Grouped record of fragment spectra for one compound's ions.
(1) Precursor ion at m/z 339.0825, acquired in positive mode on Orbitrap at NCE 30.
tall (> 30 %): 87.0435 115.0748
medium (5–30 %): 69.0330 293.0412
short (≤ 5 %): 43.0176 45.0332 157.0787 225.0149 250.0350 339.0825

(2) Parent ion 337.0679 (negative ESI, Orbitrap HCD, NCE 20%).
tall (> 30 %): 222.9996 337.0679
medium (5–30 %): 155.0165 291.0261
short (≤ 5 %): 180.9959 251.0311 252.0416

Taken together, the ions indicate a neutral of 338.0752 from 339.0825 as [M+H]+, 338.0752 from 337.0679 as [M-H]-.
Question: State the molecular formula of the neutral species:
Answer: C15H18N2O3S2
Question: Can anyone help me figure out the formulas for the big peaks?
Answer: from the [M+H]+ precursor, 293.0412 C13H13N2O2S2+, 115.0748 C6H11O2+, 87.0435 C4H7O2+, 69.0330 C4H5O+
Question: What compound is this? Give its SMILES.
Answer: CCOC(=O)CCCSc1nc2sc3c(c2c(=O)[nH]1)CCC3
